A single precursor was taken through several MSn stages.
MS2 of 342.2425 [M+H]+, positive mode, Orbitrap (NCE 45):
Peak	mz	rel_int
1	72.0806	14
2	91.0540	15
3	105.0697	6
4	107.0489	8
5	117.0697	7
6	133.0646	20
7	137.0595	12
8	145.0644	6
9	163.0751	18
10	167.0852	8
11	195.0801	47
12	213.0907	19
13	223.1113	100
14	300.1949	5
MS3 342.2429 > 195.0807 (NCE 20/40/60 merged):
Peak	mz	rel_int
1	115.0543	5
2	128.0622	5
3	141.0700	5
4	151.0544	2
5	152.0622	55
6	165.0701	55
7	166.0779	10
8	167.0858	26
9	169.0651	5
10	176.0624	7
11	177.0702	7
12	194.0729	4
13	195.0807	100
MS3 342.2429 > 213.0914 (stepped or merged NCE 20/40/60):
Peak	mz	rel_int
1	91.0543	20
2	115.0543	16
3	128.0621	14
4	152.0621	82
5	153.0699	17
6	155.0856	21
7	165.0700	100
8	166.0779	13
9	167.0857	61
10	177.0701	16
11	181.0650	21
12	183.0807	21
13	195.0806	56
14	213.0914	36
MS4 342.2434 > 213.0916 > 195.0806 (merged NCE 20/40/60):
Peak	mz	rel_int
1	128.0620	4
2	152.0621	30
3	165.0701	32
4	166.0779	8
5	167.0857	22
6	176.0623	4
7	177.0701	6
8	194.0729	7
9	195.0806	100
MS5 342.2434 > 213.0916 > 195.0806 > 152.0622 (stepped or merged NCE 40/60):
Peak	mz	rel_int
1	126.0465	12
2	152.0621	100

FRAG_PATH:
C22H32NO2+ -(C8H21NO)-> C14H11O+
C22H32NO2+ -(C8H19N)-> C14H13O2+ -(H2O)-> C14H11O+ -(C2H3O)-> C12H8+
formula	C22H31NO2
name	Desfesoterodine
smiles	CC(C)N(CCC(c1ccccc1)c1cc(CO)ccc1O)C(C)C
